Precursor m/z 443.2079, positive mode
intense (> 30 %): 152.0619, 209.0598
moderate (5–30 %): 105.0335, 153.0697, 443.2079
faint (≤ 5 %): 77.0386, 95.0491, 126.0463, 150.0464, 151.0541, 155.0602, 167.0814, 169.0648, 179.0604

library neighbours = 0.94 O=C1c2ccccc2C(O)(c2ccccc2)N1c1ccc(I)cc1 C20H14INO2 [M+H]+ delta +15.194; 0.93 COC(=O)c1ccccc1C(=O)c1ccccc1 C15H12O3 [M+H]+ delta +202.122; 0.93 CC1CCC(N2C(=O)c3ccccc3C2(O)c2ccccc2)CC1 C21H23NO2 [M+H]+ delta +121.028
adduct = [M+H]+
formula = C26H26N4O3
smiles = O=C(c1ccccc1)c1ccccc1C(=O)N1CCN(C(=O)c2cc3n(n2)CCCC3)CC1
instrument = Orbitrap ID-X, MSn scans merged into one pseudo-MS2
collision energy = stepped or merged NCE 20/30/40/60
